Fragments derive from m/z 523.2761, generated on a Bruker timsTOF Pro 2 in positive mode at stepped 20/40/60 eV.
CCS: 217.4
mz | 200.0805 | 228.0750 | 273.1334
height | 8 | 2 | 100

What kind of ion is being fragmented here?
[2M+Na]+
Elemental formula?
C12H18N4O2
Structure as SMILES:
CC(NC(=O)c1n[nH]c2c1CCC2)C(=O)N(C)C
